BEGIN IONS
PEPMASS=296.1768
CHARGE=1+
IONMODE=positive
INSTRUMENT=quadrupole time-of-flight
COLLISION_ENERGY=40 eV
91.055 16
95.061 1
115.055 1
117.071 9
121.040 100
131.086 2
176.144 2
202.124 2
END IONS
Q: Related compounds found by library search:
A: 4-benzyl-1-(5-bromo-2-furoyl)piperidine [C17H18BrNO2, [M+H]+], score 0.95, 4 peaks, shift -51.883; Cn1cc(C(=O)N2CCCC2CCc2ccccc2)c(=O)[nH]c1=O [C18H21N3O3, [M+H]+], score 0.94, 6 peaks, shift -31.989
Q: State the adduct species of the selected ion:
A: [M+H]+
Q: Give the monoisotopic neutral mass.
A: 295.1685
Q: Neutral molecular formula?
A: C18H21N3O
Q: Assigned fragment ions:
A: 121.040 C6H5N2O+, 117.071 C9H9+, 91.055 C7H7+
Q: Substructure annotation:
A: urea; benzene ring; pyridine
Q: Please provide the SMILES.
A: O=C(Nc1cccnc1)N1CCCCCC1c1ccccc1
